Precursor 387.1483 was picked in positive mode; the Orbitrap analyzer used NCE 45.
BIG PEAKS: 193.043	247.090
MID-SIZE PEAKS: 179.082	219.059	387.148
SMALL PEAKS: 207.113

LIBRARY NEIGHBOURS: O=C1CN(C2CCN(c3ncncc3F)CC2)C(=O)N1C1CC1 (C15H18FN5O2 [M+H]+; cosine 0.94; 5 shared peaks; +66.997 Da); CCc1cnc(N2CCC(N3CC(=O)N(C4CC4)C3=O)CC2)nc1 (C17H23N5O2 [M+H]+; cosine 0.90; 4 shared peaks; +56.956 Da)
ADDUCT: [M+H]+
FORMULA: C19H22N4O3S
FRAGMENTS: 247.090 C13H15N2OS+, 219.059 C11H11N2OS+, 207.113 C11H15N2O2+, 193.043 C9H9N2OS+, 179.082 C9H11N2O2+
RDBE: 11
SMILES: COc1ccc2sc(N3CCC(N4CC(=O)N(C5CC5)C4=O)CC3)nc2c1
